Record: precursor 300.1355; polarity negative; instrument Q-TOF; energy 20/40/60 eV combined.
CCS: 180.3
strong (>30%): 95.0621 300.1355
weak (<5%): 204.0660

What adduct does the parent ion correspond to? [M-H]-. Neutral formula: C16H19N3O3. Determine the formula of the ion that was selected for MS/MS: C16H18N3O3-. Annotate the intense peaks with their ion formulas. 204.0660 C11H10NO3-; 95.0621 C5H7N2-. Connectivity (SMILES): COC(=O)c1cccc(NC(=O)CCn2nc(C)cc2C)c1.
